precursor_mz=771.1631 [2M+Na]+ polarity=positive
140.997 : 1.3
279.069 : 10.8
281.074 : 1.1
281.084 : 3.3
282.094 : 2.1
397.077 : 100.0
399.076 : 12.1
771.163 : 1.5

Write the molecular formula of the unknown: C17H18N4O2S2
Please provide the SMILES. c1(-c2cccnc2)nc(NC2CCS(=O)(=O)C2)c2c(C)c(C)sc2n1
So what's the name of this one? 3-{[5,6-dimethyl-2-(pyridin-3-yl)thieno[2,3-d]pyrimidin-4-yl]amino}-1lambda6-thiolane-1,1-dione
Instrument: Bruker timsTOF Pro 2
Energy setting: stepped 20/40/60 eV
CCS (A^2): 246.1
